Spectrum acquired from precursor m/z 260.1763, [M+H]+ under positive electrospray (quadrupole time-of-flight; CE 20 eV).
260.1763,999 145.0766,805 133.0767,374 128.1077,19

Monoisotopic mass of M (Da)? 259.1685. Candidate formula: C15H21N3O. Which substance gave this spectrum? [(1-methyl-1H-1,3-benzodiazol-2-yl)methyl][(oxan-3-yl)methyl]amine. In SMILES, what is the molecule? Cn1c(CNCC2CCCOC2)nc2ccccc21.
